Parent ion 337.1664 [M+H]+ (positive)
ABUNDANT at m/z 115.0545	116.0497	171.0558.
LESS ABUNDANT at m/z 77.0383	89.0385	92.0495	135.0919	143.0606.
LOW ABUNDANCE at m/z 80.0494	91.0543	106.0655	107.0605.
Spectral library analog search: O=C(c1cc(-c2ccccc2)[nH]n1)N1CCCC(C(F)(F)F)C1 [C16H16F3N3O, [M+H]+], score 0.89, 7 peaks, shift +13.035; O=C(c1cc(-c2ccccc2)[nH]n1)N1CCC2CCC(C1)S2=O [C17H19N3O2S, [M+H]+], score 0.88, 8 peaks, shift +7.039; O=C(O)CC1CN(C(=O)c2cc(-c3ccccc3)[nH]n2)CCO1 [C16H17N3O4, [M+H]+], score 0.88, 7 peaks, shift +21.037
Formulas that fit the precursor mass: C19H20N4O2 (+1.5 ppm), C15H25FO7 (+2.1 ppm), C14H21ClN8 (+4.0 ppm); 44 CHNOPSFCl formulas within 10 ppm
Top-ranked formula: C19H20N4O2
Ring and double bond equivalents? 12
Annotated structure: N(CCOC)(Cc1ccccn1)C(=O)c1cc(-c2ccccc2)[nH]n1
Instrument: Bruker timsTOF Pro 2
CE: 60 eV
CCS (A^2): 183.1
